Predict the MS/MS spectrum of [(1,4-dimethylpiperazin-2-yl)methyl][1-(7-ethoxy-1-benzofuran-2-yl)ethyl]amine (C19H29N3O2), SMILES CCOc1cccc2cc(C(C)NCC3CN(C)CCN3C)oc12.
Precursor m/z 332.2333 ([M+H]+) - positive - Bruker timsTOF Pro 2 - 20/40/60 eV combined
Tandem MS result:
105.0705[12] (C8H9+)
115.0551[5] (C9H7+)
127.1238[3] (C7H15N2+)
133.0656[8] (C9H9O+)
144.1501[6] (C7H18N3+)
161.0605[22] (C10H9O2+)
189.0923[100] (C12H13O2+)
332.2340[8] (C19H30N3O2+)
